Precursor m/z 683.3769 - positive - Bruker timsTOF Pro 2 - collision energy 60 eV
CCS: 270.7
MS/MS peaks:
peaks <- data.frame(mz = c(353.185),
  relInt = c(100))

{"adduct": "[2M+Na]+", "neutral_mass": "330.1943", "formula": "C19H26N2O3"}
